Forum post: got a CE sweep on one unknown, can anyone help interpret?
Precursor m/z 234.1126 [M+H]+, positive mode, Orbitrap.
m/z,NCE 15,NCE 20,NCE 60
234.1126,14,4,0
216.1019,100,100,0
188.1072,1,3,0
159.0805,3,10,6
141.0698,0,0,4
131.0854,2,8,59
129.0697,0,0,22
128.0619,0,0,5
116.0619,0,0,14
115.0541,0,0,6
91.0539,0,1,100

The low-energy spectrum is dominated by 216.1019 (C13H14NO2+), the high-energy spectrum by 91.0539 (C7H7+).
Assign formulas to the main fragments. 216.1019 C13H14NO2+, 131.0854 C10H11+, 129.0697 C10H9+, 116.0619 C9H8+, 91.0539 C7H7+. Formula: C13H15NO3. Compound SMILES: CN1CCC(Cc2ccccc2)(C(=O)O)C1=O.
